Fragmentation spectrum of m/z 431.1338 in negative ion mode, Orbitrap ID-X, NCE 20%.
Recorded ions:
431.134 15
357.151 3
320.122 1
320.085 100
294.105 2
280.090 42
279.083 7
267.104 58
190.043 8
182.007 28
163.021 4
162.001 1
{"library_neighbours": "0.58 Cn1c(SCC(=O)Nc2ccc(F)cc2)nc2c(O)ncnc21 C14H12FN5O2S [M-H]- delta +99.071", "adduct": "[M-H]-", "neutral_mass": "432.1420", "candidate_formulas": "C28H26Cl2 (-0.2 ppm), C15H21FN6O8 (+1.4 ppm), C24H21FN4OS (-2.2 ppm), C22H24O9 (-2.2 ppm), C15H30ClN2O8P (-4.1 ppm); 114 CHNOPSFCl formulas within 5 ppm", "formula": "C24H21FN4OS", "smiles": "O=C(CSc1nnc(Cc2ccccc2)n1Cc1ccccc1)Nc1ccc(F)cc1"}
